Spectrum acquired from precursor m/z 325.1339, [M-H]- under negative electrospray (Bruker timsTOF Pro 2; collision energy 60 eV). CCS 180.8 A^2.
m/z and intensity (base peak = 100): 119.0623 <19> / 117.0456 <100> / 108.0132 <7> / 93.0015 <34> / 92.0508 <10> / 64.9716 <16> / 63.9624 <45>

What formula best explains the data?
C14H22N4O3S
SMILES:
CCS(=O)(=O)NCC(=O)N1CCN(Cc2cccnc2)CC1
